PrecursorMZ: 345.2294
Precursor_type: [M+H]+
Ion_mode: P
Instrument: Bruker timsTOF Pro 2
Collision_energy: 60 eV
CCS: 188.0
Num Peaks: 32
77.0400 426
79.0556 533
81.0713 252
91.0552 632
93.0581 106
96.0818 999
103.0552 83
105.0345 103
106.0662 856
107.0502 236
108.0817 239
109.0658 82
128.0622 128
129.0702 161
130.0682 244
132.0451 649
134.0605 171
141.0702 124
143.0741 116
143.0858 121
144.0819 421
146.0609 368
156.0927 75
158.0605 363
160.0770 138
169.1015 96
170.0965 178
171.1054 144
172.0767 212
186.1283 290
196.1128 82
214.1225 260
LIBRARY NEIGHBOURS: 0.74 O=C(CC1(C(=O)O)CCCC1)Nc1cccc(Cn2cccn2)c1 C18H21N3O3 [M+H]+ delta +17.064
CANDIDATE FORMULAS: C17H33N2O3P (-2.2 ppm), C10H30FN8O2P (+2.3 ppm), C19H28N4O2 (+2.6 ppm), C16H32N4O2S (-7.2 ppm); 22 CHNOPSFCl formulas within 10 ppm
FORMULA: C19H28N4O2
DIAGNOSTIC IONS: 91.0552 = benzyl/tropylium; 77.0400 = phenyl
RDBE: 8
SMILES: NC(=O)C1CCCN1Cc1cccc(NC(=O)C2CCCC(N)C2)c1
